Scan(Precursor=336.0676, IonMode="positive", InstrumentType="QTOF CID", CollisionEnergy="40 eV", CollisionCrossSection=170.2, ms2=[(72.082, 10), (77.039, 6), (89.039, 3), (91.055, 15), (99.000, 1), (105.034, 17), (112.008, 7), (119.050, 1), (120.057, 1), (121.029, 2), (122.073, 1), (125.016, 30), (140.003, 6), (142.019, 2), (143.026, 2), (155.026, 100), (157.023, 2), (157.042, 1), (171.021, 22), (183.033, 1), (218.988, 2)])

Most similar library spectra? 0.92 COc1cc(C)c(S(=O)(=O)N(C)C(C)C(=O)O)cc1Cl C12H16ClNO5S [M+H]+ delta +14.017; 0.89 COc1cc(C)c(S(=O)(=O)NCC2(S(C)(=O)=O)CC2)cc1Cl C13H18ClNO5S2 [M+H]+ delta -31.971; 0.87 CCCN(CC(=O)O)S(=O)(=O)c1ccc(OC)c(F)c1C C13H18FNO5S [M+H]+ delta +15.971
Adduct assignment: [M+H]+
Top-ranked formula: C13H18ClNO5S
Annotate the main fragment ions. 155.026 C8H8ClO+, 140.003 C2H6NO4S+, 125.016 C7H6Cl+, 112.008 CH6NO3S+, 105.034 C7H5O+, 91.055 C7H7+, 77.039 C6H5+, 72.082 C4H10N+
Sum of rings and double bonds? 5
Putative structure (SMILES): CCCN(CC(=O)O)S(=O)(=O)c1cc(Cl)c(OC)cc1C
